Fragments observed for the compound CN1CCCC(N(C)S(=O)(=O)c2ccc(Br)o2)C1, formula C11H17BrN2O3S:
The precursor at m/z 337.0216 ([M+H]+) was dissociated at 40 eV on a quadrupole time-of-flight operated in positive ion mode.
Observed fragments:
70.0654 [57] = C4H8N+; 84.0811 [20] = C5H10N+; 96.0811 [18] = C6H10N+; 98.0966 [100] = C6H12N+; 99.0917 [11] = C5H11N2+; 132.9281 [17]; 208.8909 [6] = C4H2BrO3S+; 337.0217 [16] = C11H18BrN2O3S+
Collision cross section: 168.6
